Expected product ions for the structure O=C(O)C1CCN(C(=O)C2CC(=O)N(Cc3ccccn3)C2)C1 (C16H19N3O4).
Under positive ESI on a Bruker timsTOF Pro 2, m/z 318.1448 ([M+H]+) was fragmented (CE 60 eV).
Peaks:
Intense (30-100%): 92.050 [C6H6N+] / 93.058 [C6H7N+] / 121.076 [C7H9N2+]
Moderate (5-30%): 65.038 [C5H5+]
Collision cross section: 173.4
